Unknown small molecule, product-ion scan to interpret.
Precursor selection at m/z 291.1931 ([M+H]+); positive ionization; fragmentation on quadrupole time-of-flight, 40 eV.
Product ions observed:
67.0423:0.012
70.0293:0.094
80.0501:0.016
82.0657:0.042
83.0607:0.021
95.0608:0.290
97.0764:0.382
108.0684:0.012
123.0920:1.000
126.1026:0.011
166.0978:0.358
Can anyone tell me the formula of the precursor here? C14H23N6O+
Which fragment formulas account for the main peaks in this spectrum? 166.0978 C8H12N3O+, 123.0920 C7H11N2+, 97.0764 C5H9N2+, 95.0608 C5H7N2+, 70.0293 C3H4NO+
Which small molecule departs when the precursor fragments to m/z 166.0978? C6H11N3
Candidate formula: C14H22N6O
How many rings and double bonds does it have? 7
functional_groups: urea; pyrazole
Structural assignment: Cc1nn(C)cc1C(C)NC(=O)N(C)Cc1cnn(C)c1
